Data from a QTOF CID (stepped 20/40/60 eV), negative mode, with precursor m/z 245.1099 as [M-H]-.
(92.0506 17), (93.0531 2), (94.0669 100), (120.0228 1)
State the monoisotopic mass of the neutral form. 246.1168. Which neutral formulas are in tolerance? C6H17ClF2N6 (+0.2 ppm), C14H15FN2O (+1.4 ppm), C12H20FO2P (-5.4 ppm), C9H15F5N2 (+6.7 ppm), C8H17F3N2O3 (-7.9 ppm); 12 CHNOPSFCl formulas within 10 ppm. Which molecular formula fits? C14H15FN2O. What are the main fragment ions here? 92.0506 C6H6N-. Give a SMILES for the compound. c1cc(CNC(=O)C2(C#N)CCCC2)ccc1F.
